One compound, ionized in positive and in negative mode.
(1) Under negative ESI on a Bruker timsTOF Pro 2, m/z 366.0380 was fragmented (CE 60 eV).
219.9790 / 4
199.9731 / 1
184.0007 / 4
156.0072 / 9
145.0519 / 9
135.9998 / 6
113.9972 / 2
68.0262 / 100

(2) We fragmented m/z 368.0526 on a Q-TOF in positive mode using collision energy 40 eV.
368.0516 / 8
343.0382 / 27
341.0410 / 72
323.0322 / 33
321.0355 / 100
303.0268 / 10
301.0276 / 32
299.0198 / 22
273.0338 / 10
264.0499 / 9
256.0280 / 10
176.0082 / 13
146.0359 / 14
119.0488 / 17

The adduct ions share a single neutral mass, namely 367.0453 from 366.0380 as [M-H]-, 367.0453 from 368.0526 as [M+H]+.
Question: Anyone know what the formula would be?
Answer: C15H9ClF3N5O
Question: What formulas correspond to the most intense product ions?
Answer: from the [M+H]+ precursor, 299.0198 C13H7ClF3N2O+
Question: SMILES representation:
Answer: O=C(Nc1ccc(Cl)c(C(F)(F)F)c1)c1ccnc(-n2cncn2)c1
